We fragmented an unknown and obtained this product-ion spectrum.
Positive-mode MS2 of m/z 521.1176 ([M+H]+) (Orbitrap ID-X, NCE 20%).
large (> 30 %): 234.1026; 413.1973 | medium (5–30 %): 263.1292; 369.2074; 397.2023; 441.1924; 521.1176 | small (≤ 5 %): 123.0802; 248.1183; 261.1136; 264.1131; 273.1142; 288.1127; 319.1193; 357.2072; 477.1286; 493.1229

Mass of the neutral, [M+H]+ basis: 521.1176 - 1.0073 = 520.1103 Da
Elemental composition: C26H25BrN4O3, -1.3 ppm, RDBE 16.
How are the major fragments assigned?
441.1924 C26H25N4O3+, loss of hydrogen bromide (BrH)
413.1973 C25H25N4O2+, loss of CHBrO
397.2023 C25H25N4O+, loss of CHBrO2
263.1292 C16H15N4+, loss of C10H11BrO3
234.1026 C15H12N3+, loss of C11H14BrNO3
Q: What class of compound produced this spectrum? Amino acids, peptides, and analogues
Identification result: Zaurategrast (C26H25BrN4O3) with SMILES C(=O)(O)C(Cc1ccc(Nc2nccc3ccncc23)cc1)NC1=C(Br)C(=O)C12CCCCC2.
